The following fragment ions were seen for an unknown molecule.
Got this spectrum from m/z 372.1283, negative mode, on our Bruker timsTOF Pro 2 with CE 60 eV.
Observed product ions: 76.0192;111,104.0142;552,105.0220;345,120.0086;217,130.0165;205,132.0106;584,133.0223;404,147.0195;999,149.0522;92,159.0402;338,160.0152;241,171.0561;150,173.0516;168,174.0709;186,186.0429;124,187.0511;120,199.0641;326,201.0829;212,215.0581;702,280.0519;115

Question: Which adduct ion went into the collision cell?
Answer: [M-H]-
Question: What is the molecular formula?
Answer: C18H17F2N5O2
Question: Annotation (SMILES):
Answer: COc1cc2[nH]nnc2cc1C(=O)NC1CCN(c2c(F)cccc2F)C1
Question: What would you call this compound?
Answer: N-[1-(2,6-difluorophenyl)pyrrolidin-3-yl]-6-methoxy-1H-1,2,3-benzotriazole-5-carboxamide
